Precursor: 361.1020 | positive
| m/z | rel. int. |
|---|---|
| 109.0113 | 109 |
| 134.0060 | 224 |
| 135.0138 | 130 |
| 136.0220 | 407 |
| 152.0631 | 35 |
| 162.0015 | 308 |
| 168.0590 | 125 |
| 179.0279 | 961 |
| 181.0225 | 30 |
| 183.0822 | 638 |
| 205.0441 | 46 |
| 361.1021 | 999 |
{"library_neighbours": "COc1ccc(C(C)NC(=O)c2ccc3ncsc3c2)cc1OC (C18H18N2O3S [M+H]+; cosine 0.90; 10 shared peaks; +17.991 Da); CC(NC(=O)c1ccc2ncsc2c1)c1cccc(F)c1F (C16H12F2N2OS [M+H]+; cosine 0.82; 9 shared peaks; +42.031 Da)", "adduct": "[M+H]+", "neutral_mass": "360.0944", "formula": "C18H17FN2O3S", "precursor_ion": "C18H18FN2O3S+", "smiles": "COc1cc(F)c(C(C)NC(=O)c2ccc3ncsc3c2)cc1OC", "instrument": "Bruker timsTOF Pro 2", "collision_energy": "stepped 20/40/60 eV", "ccs": "196.8"}
